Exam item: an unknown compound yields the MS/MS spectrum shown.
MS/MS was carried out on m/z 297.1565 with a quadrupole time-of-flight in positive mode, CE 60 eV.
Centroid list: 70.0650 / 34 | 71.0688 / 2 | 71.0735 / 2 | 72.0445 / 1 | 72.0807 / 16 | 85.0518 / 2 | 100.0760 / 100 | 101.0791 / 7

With [M+H]+ as the ion type, we get M = 297.1565 - 1.0073 = 296.1492.
Taking C13H20N4O4 from the 22 candidates at 10 ppm (+2.6 ppm error, RDBE 6).
Consistent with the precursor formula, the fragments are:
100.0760 C5H10NO+, loss of C8H11N3O3; methylene-morpholinium
72.0807 C4H10N+, loss of C9H11N3O4
70.0650 C4H8N+, loss of C9H13N3O4
Answer: C13H20N4O4, Cc1noc(COC2CN(C(=O)C3COCCN3C)C2)n1
